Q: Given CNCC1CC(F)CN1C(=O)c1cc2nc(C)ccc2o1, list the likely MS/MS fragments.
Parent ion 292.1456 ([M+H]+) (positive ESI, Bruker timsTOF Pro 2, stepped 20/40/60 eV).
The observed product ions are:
Product m/z height      ion
-----------------------------------
94.066      3           C6H8N+
102.072     4           C5H9FN+
122.061     6           C7H8NO+
134.060     7           C8H8NO+
161.072     4
162.055     2           C9H8NO2+
163.087     4           C9H11N2O+
169.078     5
171.093     2
177.103     6
191.082     10          C10H11N2O2+
244.145     3           C14H18N3O+
264.152     7           C14H19FN3O+
272.140     6           C15H18N3O2+
292.147     100         C15H19FN3O2+
Ion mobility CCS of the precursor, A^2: 163.7
